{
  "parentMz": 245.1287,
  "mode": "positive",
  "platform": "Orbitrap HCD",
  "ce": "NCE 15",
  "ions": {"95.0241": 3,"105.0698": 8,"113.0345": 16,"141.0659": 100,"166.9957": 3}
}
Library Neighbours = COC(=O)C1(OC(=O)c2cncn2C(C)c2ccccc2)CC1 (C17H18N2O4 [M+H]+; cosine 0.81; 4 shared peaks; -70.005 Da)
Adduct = [M+H]+
Neutral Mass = 244.1212
Formula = C14H16N2O2
Fragments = 141.0659 C6H9N2O2+, 113.0345 C4H5N2O2+, 105.0698 C8H9+
Class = Organoheterocyclic compounds > Azoles > Imidazoles
Name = Etomidate
Smiles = CCOC(=O)c1cncn1C(C)c1ccccc1
